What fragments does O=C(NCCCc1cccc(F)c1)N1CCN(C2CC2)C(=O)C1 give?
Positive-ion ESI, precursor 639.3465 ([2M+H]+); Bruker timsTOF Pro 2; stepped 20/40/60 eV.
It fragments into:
(84.0804, 148), (113.1075, 414), (139.0868, 125), (141.1054, 200), (292.1824, 58), (320.1769, 1000)
CCS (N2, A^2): 237.4
